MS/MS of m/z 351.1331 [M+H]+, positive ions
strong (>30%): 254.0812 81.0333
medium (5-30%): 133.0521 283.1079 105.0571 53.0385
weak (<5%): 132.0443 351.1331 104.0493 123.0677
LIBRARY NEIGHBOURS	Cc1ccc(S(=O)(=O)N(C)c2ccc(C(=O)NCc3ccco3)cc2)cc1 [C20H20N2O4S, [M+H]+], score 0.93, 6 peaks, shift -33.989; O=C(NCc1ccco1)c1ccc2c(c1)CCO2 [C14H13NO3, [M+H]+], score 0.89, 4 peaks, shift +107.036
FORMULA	C20H18N2O4
PRECURSOR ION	C20H19N2O4+
GROUPS	amide, benzene ring, furan
SMILES	O=C(COc1ccccc1)Nc1cccc(C(=O)NCc2ccco2)c1
NAME	N-(2-furylmethyl)-3-[(phenoxyacetyl)amino]benzamide
INSTRUMENT	Orbitrap ID-X
COLLISION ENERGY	NCE 15/20/60 merged
